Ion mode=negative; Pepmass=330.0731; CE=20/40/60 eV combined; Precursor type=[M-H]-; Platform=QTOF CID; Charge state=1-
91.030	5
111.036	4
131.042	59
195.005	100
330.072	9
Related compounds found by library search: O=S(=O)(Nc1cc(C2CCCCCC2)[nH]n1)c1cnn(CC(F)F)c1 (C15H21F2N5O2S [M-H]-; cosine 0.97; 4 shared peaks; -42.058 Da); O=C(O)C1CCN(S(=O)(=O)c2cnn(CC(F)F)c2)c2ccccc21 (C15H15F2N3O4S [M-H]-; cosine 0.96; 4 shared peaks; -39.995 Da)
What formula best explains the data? C13H15F2N3O3S
From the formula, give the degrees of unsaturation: 7
Functional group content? phenol, aniline nitrogen, sulfonamide, benzene ring, pyrazole
Annotated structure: CCc1ccc(O)c(NS(=O)(=O)c2cnn(CC(F)F)c2)c1
What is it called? 1-(2,2-difluoroethyl)-N-(5-ethyl-2-hydroxyphenyl)-1H-pyrazole-4-sulfonamide
